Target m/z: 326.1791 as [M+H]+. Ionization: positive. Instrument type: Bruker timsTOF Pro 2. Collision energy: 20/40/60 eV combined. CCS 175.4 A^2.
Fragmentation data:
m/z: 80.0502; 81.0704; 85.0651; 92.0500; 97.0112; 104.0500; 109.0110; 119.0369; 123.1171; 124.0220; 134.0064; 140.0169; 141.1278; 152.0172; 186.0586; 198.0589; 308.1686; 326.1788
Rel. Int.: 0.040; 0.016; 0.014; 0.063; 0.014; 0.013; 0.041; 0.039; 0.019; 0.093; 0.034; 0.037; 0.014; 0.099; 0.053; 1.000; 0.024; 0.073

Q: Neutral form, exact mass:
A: 325.1712
Q: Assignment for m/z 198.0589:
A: C9H12NO2S+
Q: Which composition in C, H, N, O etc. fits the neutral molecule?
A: C17H27NO3S
Q: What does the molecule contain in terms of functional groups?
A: aniline nitrogen; benzene ring
Q: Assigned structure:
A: CCS(=O)(=O)c1ccccc1NCC1CCOC1C(C)(C)C
